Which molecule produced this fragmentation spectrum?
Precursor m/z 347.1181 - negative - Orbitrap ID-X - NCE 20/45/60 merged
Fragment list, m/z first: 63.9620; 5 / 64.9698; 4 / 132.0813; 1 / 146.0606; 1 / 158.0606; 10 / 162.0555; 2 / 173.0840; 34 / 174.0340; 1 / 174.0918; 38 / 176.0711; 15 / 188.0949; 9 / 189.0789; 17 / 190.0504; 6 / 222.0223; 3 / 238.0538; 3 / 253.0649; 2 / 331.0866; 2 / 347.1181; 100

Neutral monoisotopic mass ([M-H]-): 347.1181 + 1.0073 = 348.1254 Da
Accurate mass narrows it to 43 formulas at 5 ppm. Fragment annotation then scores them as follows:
C16H20N4O3S -0.7 ppm, 100%
C8H22ClFN8O2S -1.5 ppm, 100%
C10H21N8O2PS +2.3 ppm, 100%
C13H21FN4O4S -4.0 ppm, 100%
Tied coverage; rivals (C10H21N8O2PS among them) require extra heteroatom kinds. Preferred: C16H20N4O3S, -0.7 ppm, RDBE 9.
Can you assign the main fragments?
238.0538 C11H12NO3S-, loss of C5H7N3
174.0918 C11H12NO-, loss of C5H7N3O2S
64.9698 HO2S-, loss of C16H18N4O
63.9620 O2S-, loss of C16H19N4O
Interpreted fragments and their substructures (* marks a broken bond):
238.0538 *S(=O)(=O)c1ccc2c(c1)C(C)(C)CC(=O)N2
174.0918 *c1ccc2c(c1)C(C)(C)CC(=O)N2
These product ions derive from Cn1ccc(CNS(=O)(=O)c2ccc3c(c2)C(C)(C)CC(=O)N3)n1, molecular formula C16H20N4O3S.
